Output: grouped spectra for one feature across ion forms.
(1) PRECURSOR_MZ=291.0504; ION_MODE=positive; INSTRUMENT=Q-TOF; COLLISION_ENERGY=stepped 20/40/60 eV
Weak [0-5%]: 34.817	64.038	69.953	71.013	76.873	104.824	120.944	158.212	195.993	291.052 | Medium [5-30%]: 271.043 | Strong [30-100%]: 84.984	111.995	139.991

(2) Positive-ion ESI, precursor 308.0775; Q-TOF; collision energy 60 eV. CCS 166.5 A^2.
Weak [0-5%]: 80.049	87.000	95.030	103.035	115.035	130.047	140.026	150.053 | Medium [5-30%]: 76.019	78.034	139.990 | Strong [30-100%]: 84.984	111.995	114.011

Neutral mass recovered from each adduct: 307.0697 from 291.0504 as [M+H-NH3]+, 307.0702 from 308.0775 as [M+H]+.
What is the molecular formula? C12H13ClF3N3O
Product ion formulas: from the [M+H]+ precursor, 139.990 C6H3ClNO+, 114.011 C5H5ClN+, 111.995 C5H3ClN+, 80.049 C5H6N+, 78.034 C5H4N+
Putative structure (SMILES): NC1CCC(C(F)(F)F)N(C(=O)c2ccncc2Cl)C1
Best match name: 1-(3-chloropyridine-4-carbonyl)-6-(trifluoromethyl)piperidin-3-amine
